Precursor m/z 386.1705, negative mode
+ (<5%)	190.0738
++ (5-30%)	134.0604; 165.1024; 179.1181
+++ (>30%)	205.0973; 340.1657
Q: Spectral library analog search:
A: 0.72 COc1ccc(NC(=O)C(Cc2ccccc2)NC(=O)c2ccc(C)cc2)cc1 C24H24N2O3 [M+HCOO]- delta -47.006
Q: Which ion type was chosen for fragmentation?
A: [M+HCOO]-
Q: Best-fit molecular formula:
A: C19H23N3O3
Q: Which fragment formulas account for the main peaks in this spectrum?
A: 340.1657 C19H22N3O3-, 205.0973 C11H13N2O2-, 134.0604 C8H8NO-
Q: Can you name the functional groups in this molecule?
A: amide; ketone; benzene ring; pyrimidine
Q: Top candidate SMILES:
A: CC(=O)c1cccc(NC(=O)Cn2c(C)nc(C(C)(C)C)cc2=O)c1
Q: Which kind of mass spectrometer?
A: Orbitrap ID-X
Q: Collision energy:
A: NCE 15/20/60 merged
